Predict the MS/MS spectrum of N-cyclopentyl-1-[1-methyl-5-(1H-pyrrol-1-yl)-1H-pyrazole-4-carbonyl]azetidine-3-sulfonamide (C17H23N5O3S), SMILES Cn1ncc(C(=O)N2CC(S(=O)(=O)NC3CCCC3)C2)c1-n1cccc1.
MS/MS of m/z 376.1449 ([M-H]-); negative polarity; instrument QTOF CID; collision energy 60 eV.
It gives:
63.962:41[O2S-] 64.970:29[HO2S-] 66.036:100[C4H4N-] 79.030:25[C4H3N2-] 81.032:15 93.048:4[C2H9N2S-] 146.072:13[C8H8N3-] 148.042:9[C5H10NO2S-]
